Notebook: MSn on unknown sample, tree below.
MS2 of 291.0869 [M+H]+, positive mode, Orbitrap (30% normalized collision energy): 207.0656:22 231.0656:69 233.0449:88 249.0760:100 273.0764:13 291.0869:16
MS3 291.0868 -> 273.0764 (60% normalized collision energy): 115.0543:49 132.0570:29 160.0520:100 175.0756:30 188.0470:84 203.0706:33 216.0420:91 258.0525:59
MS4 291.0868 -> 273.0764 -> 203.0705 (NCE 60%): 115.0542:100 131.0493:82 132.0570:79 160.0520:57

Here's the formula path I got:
C15H15O6+ -(H2O)-> C15H13O5+ -(C3H2O2)-> C12H11O3+
Proposed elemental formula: C15H14O6. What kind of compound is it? Organoheterocyclic compounds > Naphthopyrans > Naphthopyranones. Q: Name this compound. O8-Demethylfonsecin B. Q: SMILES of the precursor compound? O1c2cc3cc(O)cc(OC)c3c(O)c2C(=O)CC1(C)O.
